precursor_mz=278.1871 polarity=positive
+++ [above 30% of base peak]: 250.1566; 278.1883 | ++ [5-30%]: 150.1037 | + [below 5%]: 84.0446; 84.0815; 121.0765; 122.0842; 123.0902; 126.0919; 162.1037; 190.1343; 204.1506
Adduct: [M+H]+
Which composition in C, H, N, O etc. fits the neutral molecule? C15H23N3O2
Precursor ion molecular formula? C15H24N3O2+
Structure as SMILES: CCOC(=O)C1CCCN(c2cc(C)nc(CC)n2)C1
Instrument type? Bruker timsTOF Pro 2
CE: stepped 20/40/60 eV
Collision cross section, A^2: 167.7
